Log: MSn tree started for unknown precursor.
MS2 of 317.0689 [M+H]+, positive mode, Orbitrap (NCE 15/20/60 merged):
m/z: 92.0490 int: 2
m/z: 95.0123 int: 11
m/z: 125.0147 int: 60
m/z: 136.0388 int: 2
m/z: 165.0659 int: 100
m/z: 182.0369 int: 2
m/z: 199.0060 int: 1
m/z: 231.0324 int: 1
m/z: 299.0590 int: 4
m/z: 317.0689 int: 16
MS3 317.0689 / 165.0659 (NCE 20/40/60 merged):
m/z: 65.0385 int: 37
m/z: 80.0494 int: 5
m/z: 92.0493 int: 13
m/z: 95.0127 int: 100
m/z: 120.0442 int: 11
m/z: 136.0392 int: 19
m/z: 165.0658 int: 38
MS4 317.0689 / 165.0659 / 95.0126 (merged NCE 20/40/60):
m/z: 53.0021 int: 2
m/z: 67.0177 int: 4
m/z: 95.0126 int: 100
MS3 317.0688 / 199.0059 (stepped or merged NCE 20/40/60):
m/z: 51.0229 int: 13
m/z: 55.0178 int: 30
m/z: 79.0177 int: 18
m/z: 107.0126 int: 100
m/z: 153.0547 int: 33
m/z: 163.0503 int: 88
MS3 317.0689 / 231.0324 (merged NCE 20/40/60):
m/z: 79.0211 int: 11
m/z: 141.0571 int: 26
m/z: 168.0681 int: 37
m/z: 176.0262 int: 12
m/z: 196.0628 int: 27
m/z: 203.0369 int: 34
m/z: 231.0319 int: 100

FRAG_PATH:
C16H14ClN2O3+, minus C8H5ClO gives C8H9N2O2+
C16H14ClN2O3+, minus C4H6O2 gives C12H8ClN2O+
1. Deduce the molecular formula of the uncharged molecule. C16H13ClN2O3
2. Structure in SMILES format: O=C(Cc1ccccc1Cl)NCc1cc(-c2ccco2)on1
